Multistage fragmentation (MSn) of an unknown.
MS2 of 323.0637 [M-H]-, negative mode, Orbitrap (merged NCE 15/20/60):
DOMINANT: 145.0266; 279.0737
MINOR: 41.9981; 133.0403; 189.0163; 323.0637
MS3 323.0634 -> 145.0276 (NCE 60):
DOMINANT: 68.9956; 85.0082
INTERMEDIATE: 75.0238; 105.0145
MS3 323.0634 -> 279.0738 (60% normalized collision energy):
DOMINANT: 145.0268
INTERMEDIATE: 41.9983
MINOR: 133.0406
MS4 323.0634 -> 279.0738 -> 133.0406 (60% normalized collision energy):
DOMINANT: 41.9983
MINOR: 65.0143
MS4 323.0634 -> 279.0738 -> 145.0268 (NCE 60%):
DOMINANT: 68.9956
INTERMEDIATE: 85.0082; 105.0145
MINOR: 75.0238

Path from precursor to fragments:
C15H10F3N2O3- -(C8H6N2O3)-> C7H4F3-
C15H10F3N2O3- -(CO2)-> C14H10F3N2O- -(C7H5F3)-> C7H5N2O-
C15H10F3N2O3- -(CO2)-> C14H10F3N2O- -(C7H6N2O)-> C7H4F3-
Formula: C15H11F3N2O3
Compound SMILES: Cc1cccc(NC(=O)c2ccc(C(F)(F)F)cc2C(=O)O)n1
